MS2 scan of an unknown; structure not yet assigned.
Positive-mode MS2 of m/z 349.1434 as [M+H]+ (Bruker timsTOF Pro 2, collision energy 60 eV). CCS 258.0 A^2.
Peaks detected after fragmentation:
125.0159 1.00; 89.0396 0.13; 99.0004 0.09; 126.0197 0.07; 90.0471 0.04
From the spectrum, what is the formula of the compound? C17H21ClN4O2
SMILES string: c1ccc(Cl)cc1CN(C(=O)NCc1nc(C2CC2)no1)C(C)C
Substance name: 1-[(3-chlorophenyl)methyl]-3-[(3-cyclopropyl-1,2,4-oxadiazol-5-yl)methyl]-1-(propan-2-yl)urea
